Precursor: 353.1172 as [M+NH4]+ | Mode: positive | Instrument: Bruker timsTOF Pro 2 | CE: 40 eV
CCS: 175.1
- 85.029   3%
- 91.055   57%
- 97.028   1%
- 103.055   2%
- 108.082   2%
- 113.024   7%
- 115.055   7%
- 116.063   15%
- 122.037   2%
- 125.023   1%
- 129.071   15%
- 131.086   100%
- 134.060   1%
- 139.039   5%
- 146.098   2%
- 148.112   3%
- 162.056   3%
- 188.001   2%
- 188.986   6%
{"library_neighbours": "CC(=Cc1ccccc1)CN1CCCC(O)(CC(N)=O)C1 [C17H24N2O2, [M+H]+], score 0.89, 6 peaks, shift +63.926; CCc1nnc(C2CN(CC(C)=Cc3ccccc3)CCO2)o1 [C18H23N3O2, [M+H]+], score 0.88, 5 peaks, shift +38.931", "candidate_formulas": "C14H11F2N5O3 (+1.1 ppm), C16H17NO5S (+1.9 ppm), C17H13N5OS (-2.1 ppm), C11H15ClF5N3O (+3.0 ppm); 82 CHNOPSFCl formulas within 10 ppm", "formula": "C16H17NO5S", "fragments": "131.086 C10H11+; 129.071 C10H9+; 116.063 C9H8+; 115.055 C9H7+; 91.055 C7H7+", "smiles": "Cc1ccccc1C1(NS(=O)(=O)c2cc(C)c(C(=O)O)o2)CC1", "name": "3-methyl-5-{[1-(2-methylphenyl)cyclopropyl]sulfamoyl}furan-2-carboxylic acid"}
